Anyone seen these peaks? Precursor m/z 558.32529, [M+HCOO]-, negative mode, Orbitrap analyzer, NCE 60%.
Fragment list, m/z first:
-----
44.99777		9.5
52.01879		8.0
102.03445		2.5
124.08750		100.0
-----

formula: C29H41F2N5O
smiles: Cc1nnc(C(C)C)n1C1CC2CCC(C1)N2CCC(NC(=O)C1CCC(F)(F)CC1)c1ccccc1
name: Maraviroc
